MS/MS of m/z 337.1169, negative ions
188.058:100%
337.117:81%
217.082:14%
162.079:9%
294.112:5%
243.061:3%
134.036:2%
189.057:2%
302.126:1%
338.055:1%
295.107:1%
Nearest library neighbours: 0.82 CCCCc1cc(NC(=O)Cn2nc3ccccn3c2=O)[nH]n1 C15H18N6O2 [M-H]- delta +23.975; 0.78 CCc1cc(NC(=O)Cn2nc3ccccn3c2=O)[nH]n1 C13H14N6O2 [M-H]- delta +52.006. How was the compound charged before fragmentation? [M-H]-. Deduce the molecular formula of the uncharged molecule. C15H14N8O2. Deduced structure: Cn1ccnc1-c1cc(NC(=O)Cn2nc3ccccn3c2=O)[nH]n1. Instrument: Bruker timsTOF Pro 2. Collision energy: 20 eV. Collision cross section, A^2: 193.8.
